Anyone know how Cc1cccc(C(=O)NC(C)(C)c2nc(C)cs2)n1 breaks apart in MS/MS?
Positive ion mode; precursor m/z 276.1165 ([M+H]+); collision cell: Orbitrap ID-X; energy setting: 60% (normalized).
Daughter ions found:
44.9795 15
68.0496 7 C4H6N+
73.0108 36
92.0498 2 C6H6N+
100.0219 9 C4H6NS+
110.0604 14
112.0220 7
140.0534 100 C7H10NS+
